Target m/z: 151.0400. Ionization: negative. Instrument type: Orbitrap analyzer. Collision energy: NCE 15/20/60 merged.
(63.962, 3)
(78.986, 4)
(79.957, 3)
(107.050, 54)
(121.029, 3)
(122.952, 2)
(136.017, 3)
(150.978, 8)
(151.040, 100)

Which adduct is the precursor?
[M-H]-
Monoisotopic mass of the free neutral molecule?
152.0473
Which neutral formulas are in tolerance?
C8H8O3 (-0.4 ppm), C6H10F2S (+1.0 ppm)
State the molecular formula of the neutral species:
C8H8O3
Which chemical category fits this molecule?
Benzene and substituted derivatives
Which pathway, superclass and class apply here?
Shikimates and Phenylpropanoids > Phenylpropanoids (C6-C3) > Cinnamic acids and derivatives
SMILES:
O=C(O)C(O)c1ccccc1
Proper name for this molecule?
mandelic acid
Known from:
Pisolithus tinctorius, Pisolithus arhizus and others
